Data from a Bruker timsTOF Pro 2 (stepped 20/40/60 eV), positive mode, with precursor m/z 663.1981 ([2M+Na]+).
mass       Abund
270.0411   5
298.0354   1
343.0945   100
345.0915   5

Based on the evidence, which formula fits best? C15H17ClN4O2
Parent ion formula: C30H34Cl2N8NaO4+
Q: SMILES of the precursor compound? CC(NC(=O)c1ccn(-c2cccc(Cl)c2)n1)C(=O)N(C)C
